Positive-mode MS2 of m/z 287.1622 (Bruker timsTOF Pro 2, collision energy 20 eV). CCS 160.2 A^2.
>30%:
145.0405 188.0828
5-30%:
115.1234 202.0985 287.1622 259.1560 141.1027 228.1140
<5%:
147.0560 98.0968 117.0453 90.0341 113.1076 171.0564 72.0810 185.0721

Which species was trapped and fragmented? [M+H]+. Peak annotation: 141.1027 C7H13N2O+, 115.1234 C6H15N2+, 98.0968 C6H12N+. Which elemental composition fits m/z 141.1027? C7H13N2O+. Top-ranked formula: C14H18N6O. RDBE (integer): 9. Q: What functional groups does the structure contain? amide, tertiary amine, benzene ring, piperazine. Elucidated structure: CC1CN(C)CCN1C(=O)c1ccccc1-n1cnnn1.
